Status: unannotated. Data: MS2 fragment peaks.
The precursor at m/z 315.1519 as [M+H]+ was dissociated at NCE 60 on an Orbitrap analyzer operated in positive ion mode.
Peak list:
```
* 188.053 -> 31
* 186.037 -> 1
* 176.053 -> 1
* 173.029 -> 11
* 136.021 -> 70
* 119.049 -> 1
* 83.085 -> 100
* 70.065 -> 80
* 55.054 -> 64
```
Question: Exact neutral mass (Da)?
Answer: 314.1453
Question: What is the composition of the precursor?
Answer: C18H23N2OS+
Question: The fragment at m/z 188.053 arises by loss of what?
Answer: C7H13NO
Question: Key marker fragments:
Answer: 70.065 = pyrrolinium (proline/pyrrolidine immonium)
Question: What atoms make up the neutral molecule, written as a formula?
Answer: C18H22N2OS
Question: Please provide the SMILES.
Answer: O=C(C1CCCCC1)N1CCCC1c1nc2ccccc2s1
